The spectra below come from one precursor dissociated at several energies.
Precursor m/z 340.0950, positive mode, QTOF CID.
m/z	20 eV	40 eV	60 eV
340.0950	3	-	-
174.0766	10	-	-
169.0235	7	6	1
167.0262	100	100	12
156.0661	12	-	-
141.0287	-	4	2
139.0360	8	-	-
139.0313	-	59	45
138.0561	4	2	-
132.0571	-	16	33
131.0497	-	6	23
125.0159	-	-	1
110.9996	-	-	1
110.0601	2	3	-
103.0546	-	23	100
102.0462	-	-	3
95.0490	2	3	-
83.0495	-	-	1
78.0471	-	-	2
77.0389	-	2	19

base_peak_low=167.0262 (C9H8ClO+); base_peak_high=103.0546 (C8H7+)
ADDUCT: [M+H]+
FRAGMENTS: 174.0766 C7H12NO4+; 167.0262 C9H8ClO+; 156.0661 C7H10NO3+; 139.0313 C8H8Cl+; 131.0497 C9H7O+; 103.0546 C8H7+; 77.0389 C6H5+
FORMULA: C16H18ClNO5
SMILES: C1(O)CC(C(=O)NC2CCOc3c(Cl)cccc32)=CC(O)C1O
